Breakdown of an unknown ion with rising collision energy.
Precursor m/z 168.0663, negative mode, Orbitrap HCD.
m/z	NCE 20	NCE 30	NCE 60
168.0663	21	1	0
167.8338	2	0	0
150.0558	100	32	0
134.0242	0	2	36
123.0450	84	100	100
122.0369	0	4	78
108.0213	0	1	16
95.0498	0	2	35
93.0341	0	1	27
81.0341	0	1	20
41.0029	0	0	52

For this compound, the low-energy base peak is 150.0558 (C8H8NO2-) and the high-energy base peak is 123.0450 (C7H7O2-).
- Precursor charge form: [M-H]-
- Assign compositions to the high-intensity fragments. 150.0558 C8H8NO2-; 123.0450 C7H7O2-; 122.0369 C7H6O2-; 108.0213 C6H4O2-; 95.0498 C6H7O-; 93.0341 C6H5O-; 81.0341 C5H5O-; 41.0029 C2HO-
- what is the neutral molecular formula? C8H11NO3
- Which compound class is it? Phenols / Benzenediols
- Name: norepinephrine
- SMILES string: NCC(O)c1ccc(O)c(O)c1
- Known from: Vicia faba, Portulaca oleracea, among others
